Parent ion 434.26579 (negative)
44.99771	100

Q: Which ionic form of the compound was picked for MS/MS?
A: [M+HCOO]-
Q: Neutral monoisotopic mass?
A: 389.2678
Q: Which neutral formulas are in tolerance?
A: C20H37F2N3S (-0.1 ppm), C12H33F2N9O3 (+0.4 ppm), C22H35N3O3 (-0.7 ppm); 11 CHNOPSFCl formulas within 5 ppm
Q: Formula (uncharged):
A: C22H35N3O3
Q: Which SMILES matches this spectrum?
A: CC1CC(CNC(=O)NCC2CCN(CC(O)c3ccccc3)CC2)CCO1
Q: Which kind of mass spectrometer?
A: Orbitrap ID-X
Q: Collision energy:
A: 60% (normalized)
